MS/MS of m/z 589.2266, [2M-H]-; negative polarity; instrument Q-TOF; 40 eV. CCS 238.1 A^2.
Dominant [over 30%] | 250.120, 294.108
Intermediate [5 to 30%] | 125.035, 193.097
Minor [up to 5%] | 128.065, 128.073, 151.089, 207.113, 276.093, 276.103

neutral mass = 295.1168
formula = C13H17N3O5
smiles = Cn1c(=O)ccn(CC(=O)N2CCCCC2C(=O)O)c1=O
name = 1-[2-(3-methyl-2,4-dioxo-1,2,3,4-tetrahydropyrimidin-1-yl)acetyl]piperidine-2-carboxylic acid
